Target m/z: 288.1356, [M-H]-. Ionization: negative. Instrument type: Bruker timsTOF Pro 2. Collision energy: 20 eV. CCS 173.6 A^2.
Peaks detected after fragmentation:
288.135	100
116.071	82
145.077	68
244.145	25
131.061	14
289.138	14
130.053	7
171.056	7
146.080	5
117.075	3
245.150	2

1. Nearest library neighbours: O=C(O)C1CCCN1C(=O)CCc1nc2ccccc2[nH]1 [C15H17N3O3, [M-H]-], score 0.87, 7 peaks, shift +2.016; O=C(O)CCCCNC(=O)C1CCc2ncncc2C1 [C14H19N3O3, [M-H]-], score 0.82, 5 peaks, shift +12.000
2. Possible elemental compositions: C15H19N3O3 (+0.8 ppm), C12H23ClF3NO (+2.9 ppm), C13H18F3N3O (+9.3 ppm); 19 CHNOPSFCl formulas within 10 ppm
3. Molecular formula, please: C15H19N3O3
4. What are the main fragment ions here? 244.145 C14H18N3O-, 145.077 C9H9N2-, 116.071 C5H10NO2-
5. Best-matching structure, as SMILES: C(=O)(O)C(NC(=O)Cn1c(C)nc2ccccc21)C(C)C
